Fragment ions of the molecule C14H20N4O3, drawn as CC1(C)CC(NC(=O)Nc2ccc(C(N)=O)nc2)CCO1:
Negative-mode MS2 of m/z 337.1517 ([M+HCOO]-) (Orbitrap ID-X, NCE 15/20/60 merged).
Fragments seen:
High (over 30%): 136.0510, 291.1463 | Mid (5 to 30%): 93.0453 | Low (up to 5%): 41.9981
